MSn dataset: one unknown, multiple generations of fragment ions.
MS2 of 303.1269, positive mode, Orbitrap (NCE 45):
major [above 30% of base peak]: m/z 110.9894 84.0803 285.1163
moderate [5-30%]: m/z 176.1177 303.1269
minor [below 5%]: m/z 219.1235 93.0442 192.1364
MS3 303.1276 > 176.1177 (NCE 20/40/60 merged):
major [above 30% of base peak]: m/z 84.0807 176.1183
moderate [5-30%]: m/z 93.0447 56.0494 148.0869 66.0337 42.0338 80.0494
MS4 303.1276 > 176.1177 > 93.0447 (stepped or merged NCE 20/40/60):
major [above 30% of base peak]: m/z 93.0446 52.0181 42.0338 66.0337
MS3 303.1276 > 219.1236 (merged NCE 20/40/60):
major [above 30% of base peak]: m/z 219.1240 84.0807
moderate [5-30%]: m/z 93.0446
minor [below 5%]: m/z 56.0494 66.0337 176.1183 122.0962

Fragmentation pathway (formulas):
C15H19N4OS+ -(C5H5NOS)-> C10H14N3+ -(C5H9N)-> C5H5N2+
C15H19N4OS+ -(C4H4S)-> C11H15N4O+
Adduct: [M+H]+
Formula: C15H18N4OS
Smiles: O=C(NCc1nccc(N2CCCCC2)n1)c1cccs1
